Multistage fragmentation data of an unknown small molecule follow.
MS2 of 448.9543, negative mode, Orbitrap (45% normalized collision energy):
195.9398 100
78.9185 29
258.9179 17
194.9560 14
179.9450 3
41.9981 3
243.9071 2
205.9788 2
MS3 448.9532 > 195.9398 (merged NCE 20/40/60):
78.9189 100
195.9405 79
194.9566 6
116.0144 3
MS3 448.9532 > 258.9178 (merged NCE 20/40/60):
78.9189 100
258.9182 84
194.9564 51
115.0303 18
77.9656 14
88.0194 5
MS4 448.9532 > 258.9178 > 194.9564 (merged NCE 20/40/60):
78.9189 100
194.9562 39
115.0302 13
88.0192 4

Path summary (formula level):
C14H9BrF3N4O3S- -(C7H5F3N2O)-> C7H4BrN2O2S-
- Adduct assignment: [M-H]-
- What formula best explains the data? C14H10BrF3N4O3S
- Output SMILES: C(#N)c1cc(Br)cc(S(=O)(=O)NC(=O)Cc2ccn(CC(F)(F)F)n2)c1
